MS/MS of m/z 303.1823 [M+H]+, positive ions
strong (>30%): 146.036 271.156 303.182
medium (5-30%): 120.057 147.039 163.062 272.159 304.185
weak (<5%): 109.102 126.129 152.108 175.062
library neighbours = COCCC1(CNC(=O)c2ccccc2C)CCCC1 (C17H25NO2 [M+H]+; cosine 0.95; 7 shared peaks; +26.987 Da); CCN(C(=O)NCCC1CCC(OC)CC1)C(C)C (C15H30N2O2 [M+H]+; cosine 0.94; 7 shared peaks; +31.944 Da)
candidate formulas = C13H23FN4O3 (-1.3 ppm), C16H22N4O2 (+2.5 ppm), C11H23ClN8 (+5.3 ppm); 16 CHNOPSFCl formulas within 10 ppm
formula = C16H22N4O2
fragments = 271.156 C15H19N4O+, 146.036 C7H4N3O+, 120.057 C6H6N3+
smiles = COCCC1(CNC(=O)c2cnn3ncccc23)CCCC1
instrument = Bruker timsTOF Pro 2
collision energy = 20 eV
ccs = 173.2
